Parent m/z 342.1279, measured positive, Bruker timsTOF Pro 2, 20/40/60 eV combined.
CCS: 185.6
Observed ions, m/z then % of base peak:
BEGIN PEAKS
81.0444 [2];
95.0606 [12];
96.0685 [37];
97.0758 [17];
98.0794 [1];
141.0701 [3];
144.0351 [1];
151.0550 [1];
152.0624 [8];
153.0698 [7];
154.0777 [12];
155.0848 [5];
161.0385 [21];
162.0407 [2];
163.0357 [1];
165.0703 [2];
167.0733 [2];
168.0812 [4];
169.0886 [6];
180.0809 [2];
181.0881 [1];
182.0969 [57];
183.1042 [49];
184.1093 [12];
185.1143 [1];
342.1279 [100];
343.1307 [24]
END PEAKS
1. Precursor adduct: [M+H]+
2. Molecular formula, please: C18H19N3O2S
3. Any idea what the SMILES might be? Cc1n[nH]c(C)c1S(=O)(=O)N(C)c1ccc(-c2ccccc2)cc1
